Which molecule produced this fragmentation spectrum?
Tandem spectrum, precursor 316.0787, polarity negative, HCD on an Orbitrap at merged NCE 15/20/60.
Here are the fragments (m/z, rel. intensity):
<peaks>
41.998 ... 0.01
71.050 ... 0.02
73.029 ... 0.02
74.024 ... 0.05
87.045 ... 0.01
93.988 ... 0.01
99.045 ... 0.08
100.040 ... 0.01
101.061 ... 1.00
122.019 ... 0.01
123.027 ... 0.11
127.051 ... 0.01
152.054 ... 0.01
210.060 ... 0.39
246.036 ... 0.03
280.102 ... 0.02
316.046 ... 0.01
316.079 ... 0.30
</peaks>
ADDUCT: [M-H]-
FORMULA: C14H20ClNO3S
SMILES: O=C(NCCCCc1ccc(Cl)s1)C(O)C1(O)CCC1
